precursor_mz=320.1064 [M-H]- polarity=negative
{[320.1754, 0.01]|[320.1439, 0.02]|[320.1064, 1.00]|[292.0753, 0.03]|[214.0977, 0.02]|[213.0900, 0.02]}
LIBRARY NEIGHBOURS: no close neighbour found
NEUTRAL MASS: 321.1147
FORMULA: C15H19N3O3S
NEUTRAL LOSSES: C2H4 (ethylene) to 292.0753
SMILES: O(CC)c1ccc(-c2cccc(NS(=O)(=O)CCC)c2)nn1
INSTRUMENT: Orbitrap ID-X
COLLISION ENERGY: 20% (normalized)
